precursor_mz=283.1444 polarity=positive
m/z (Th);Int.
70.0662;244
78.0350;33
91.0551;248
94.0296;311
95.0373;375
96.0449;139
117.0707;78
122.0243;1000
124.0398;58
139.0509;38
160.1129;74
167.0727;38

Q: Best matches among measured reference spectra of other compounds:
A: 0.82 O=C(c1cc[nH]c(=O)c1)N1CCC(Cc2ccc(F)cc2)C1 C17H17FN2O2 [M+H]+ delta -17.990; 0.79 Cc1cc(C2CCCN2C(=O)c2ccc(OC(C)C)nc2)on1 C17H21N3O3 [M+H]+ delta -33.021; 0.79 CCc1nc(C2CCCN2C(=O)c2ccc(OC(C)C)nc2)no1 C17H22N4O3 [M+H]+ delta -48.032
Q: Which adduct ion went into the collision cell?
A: [M+H]+
Q: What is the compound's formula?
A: C17H18N2O2
Q: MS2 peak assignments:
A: 122.0243 C6H4NO2+, 95.0373 C5H5NO+, 94.0296 C5H4NO+
Q: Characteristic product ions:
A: 91.0551 = benzyl/tropylium; 70.0662 = pyrrolinium (proline/pyrrolidine immonium)
Q: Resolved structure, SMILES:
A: [nH]1ccc(C(=O)N2CCCC2Cc2ccccc2)cc1=O
Q: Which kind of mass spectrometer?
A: Bruker timsTOF Pro 2
Q: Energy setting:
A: 40 eV
Q: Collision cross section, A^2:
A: 164.7
